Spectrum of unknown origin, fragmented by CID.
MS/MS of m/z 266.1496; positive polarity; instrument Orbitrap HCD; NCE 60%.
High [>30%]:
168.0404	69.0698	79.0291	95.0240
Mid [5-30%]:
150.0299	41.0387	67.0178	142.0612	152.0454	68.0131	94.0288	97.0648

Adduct [M+H]+ -> M = 266.1496 - 1.0073 = 265.1423 Da
At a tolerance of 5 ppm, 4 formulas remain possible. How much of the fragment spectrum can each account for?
C11H21F2N3S -0.4 ppm, 56%
C13H19N3O3 -1.2 ppm, 100%
C8H20ClN7O +2.0 ppm, 39%
C7H20N7O2P +2.7 ppm, 38%
A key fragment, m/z 95.0240, matches C4H3N2O+ derived from C13H19N3O3 and has no counterpart in C11H21F2N3S.
C13H19N3O3 was retained as the molecular formula: -1.2 ppm, RDBE 6, best fragment agreement.
MS2 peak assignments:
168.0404 C6H6N3O3+, loss of C7H14
150.0299 C6H4N3O2+, loss of C7H16O
95.0240 C4H3N2O+, loss of C9H17NO2
79.0291 C4H3N2+, loss of C9H17NO3
69.0698 C5H9+, loss of C8H11N3O3
67.0178 C4H3O+, loss of C9H17N3O2
41.0387 C3H5+, loss of C10H15N3O3
Our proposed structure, CCOC(=O)c1[nH]nc(NC(=O)C(C)C2CC2)c1C, matches the formula C13H19N3O3.
